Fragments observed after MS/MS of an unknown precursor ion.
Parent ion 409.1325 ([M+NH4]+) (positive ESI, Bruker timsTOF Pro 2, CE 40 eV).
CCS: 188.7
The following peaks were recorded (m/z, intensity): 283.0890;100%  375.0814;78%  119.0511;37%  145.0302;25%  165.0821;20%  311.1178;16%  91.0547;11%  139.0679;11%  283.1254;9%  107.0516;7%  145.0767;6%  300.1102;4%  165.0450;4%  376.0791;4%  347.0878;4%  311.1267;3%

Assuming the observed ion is [M+NH4]+, M is 409.1325 - 18.0338 = 391.0987 Da.
Of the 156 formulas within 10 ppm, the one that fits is C18H18FN3O4S (-3.9 ppm, RDBE 11).
Main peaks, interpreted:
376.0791 C17H15FN3O4S+, loss of CH7N
375.0814 C18H16FN2O4S+, loss of H6N2
347.0878 C17H16FN2O3S+, loss of CH6N2O
283.0890 C16H15N2OS+, loss of C2H7FN2O3
165.0821 C9H10FN2+, loss of C9H12N2O4S
139.0679 C7H8FN2+, loss of C11H14N2O4S
91.0547 C7H7+, loss of C11H15FN4O4S; benzyl/tropylium
Assign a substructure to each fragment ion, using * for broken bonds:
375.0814 *C(=O)c1ccc(CC(=O)Nc2cc(N3CCCS3(=O)=O)ccc2F)cc1
347.0878 *c1ccc(CC(=O)Nc2cc(N3CCCS3(=O)=O)ccc2F)cc1
91.0547 *Cc1ccc(*)cc1
Solution: 4-({[5-(1,1-dioxo-1lambda6,2-thiazolidin-2-yl)-2-fluorophenyl]carbamoyl}methyl)benzamide (C18H18FN3O4S), SMILES NC(=O)c1ccc(CC(=O)Nc2cc(N3CCCS3(=O)=O)ccc2F)cc1.
